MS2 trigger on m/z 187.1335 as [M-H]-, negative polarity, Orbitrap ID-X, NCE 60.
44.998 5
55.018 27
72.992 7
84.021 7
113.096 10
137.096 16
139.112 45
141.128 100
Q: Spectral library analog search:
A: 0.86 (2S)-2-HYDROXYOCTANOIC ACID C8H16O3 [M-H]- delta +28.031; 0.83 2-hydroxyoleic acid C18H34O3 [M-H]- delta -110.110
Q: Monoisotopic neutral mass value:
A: 188.1412
Q: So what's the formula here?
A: C10H20O3
Q: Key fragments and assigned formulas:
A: 141.128 C9H17O-, 139.112 C9H15O-, 55.018 C3H3O-
Q: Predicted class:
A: Organic acids and derivatives / Hydroxy acids and derivatives
Q: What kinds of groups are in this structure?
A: carboxylic acid; alcohol; long alkyl chain
Q: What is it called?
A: hydroxydecanoic acid
Q: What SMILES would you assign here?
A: CCCCCCCCC(O)C(=O)O
